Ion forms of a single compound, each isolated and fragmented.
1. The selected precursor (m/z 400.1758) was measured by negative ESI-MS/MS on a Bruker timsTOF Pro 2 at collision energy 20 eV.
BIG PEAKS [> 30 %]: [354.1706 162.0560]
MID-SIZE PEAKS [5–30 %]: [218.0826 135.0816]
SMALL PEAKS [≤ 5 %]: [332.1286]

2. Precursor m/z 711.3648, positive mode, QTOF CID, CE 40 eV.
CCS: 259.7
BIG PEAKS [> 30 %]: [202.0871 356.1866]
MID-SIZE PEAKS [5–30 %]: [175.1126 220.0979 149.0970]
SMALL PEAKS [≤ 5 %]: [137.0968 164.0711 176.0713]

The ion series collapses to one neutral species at 355.1776 from 400.1758 as [M+HCOO]-, 355.1788 from 711.3648 as [2M+H]+.
Which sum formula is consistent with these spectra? C21H25NO4. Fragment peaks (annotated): from the [M+HCOO]- precursor, 354.1706 C21H24NO4-; 218.0826 C12H12NO3-; 162.0560 C9H8NO2-; 135.0816 C9H11O-. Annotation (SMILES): Cc1ccc(C)c(OCC(O)COc2ccc3c(c2)NC(=O)CC3)c1C.
